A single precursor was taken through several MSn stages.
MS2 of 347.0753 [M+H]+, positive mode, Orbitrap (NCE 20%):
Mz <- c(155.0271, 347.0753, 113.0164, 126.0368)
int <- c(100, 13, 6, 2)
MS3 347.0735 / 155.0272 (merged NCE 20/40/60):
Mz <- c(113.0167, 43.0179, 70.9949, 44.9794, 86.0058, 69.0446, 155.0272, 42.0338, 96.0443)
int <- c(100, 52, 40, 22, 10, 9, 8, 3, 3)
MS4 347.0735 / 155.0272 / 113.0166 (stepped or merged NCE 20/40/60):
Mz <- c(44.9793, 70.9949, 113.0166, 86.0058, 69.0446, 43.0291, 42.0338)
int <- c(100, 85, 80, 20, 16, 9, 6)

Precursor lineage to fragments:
C14H15N6OS2+, minus C8H8N4S gives C6H7N2OS+, minus C2H2O gives C4H5N2S+
- Which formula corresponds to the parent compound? C14H14N6OS2
- Inferred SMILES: n1nc(SCc2csc(NC(C)=O)n2)n(C)c1-c1ccncc1
- What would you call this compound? N-[4-({[4-methyl-5-(pyridin-4-yl)-4H-1,2,4-triazol-3-yl]sulfanyl}methyl)-1,3-thiazol-2-yl]acetamide
